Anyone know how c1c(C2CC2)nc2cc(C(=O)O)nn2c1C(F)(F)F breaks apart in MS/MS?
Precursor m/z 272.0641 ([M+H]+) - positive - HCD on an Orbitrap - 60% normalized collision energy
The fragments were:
> 30 % | 104.049 129.044 130.052 141.038 152.030 156.055 [C9H6N3+] 157.063 [C9H7N3+] 179.041 199.047 206.052 [C10H6F2N3+]
5–30 % | 65.038 105.044 140.030 172.037 186.045 [C10H5FN3+]
